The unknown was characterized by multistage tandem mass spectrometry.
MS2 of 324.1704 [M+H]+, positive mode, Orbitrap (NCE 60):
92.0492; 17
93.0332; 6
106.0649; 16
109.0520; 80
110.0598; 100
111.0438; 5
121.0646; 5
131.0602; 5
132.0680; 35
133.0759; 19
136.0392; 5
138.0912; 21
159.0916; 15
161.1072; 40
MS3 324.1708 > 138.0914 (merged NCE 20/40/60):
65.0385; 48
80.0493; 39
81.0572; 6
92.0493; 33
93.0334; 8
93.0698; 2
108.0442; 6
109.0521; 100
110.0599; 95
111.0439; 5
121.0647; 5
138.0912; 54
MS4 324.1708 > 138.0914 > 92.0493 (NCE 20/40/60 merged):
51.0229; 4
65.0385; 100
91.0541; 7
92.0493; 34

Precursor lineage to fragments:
C19H22N3O2+ -(C11H10N2O)-> C8H12NO+ -(C2H6O)-> C6H6N+
Neutral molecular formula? C19H21N3O2. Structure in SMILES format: CCOc1ccccc1NC(=O)Nc1cn(CC)c2ccccc12.
